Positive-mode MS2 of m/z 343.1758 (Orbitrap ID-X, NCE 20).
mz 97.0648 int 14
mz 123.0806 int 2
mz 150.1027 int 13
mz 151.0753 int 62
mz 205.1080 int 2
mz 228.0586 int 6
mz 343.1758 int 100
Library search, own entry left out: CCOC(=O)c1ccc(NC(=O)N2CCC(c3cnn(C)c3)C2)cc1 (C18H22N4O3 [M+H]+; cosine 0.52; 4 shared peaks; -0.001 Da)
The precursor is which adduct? [M+H]+
What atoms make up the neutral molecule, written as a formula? C18H22N4O3
Main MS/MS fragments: 151.0753 C9H11O2+; 150.1027 C8H12N3+; 97.0648 C6H9O+
Which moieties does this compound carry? amide; methoxy; benzene ring; pyrrolidine; pyrimidine
Putative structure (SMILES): C1CCN(c2nccc(C(=O)NCc3cc(OC)ccc3OC)n2)C1
